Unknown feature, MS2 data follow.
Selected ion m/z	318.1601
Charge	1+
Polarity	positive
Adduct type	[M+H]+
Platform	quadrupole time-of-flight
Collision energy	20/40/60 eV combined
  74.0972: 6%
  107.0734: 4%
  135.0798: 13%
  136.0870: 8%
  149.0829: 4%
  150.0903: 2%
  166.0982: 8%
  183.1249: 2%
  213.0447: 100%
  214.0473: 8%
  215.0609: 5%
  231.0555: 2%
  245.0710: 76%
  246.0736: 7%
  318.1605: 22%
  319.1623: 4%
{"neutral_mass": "317.1522", "precursor_ion": "C12H24N5O3S+", "fragments": "245.0710 C8H13N4O3S+; 213.0447 C7H9N4O2S+; 136.0870 C7H10N3+", "formula": "C12H23N5O3S", "rdbe": "4", "groups": "methoxy; sulfonamide", "smiles": "COCc1nc2n(n1)CCCC2NS(=O)(=O)N(C)C(C)C", "name": "{[2-(methoxymethyl)-5H,6H,7H,8H-[1,2,4]triazolo[1,5-a]pyridin-8-yl]sulfamoyl}(methyl)(propan-2-yl)amine"}
